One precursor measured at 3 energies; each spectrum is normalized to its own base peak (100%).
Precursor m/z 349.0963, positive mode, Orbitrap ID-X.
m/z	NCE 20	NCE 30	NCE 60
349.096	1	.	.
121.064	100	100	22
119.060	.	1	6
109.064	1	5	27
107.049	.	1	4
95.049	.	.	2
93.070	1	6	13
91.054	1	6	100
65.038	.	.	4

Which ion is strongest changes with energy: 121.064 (C8H9O+) at the low end, 91.054 (C7H7+) at the high end.
ADDUCT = [M+H]+
FORMULA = C15H16N4O4S
SMILES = COc1ccccc1Cn1cnc2c(c(S(C)(=O)=O)nn2C)c1=O
